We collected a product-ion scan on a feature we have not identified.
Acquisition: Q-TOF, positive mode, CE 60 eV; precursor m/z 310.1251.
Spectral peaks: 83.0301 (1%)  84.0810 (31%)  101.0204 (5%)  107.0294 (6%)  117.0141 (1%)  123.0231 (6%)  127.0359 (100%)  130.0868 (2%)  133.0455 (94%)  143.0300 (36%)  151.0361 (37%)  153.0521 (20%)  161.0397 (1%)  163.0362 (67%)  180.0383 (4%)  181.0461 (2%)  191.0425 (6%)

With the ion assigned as [M+H]+, the free molecule has mass 310.1251 - 1.0073 = 309.1178.
Accurate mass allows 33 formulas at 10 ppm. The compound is C16H17F2NO3 (+0.6 ppm, 8 rings plus double bonds).
Explaining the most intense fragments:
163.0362 C10H5F2+, loss of C6H13NO3
153.0521 C9H7F2+, loss of C7H11NO3
151.0361 C9H5F2+, loss of C7H13NO3
127.0359 C7H5F2+, loss of C9H13NO3
84.0810 C5H10N+, loss of C11H8F2O3; tetrahydropyridinium (piperidine type)
So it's O=C(O)C1CCCCN1C(=O)C1CC1c1ccc(F)cc1F, which fits C16H17F2NO3.
Other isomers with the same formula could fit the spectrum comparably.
